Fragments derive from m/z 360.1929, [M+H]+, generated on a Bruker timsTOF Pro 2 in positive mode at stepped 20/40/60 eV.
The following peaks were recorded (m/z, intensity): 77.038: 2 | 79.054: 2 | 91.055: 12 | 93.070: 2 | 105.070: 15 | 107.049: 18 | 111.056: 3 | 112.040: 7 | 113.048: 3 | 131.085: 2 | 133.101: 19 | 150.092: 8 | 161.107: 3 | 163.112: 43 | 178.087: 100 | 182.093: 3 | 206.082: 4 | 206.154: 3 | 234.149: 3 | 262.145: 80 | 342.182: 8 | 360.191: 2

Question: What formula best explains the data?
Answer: C19H25N3O4
Question: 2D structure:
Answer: O(CC(=O)N(C)CC(=O)Nc1cc(C)on1)c1ccc(C(C)(C)C)cc1
